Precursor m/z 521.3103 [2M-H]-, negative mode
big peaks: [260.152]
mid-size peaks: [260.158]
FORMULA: C13H19N5O
INSTRUMENT: Bruker timsTOF Pro 2
COLLISION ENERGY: 40 eV
CCS: 230.1
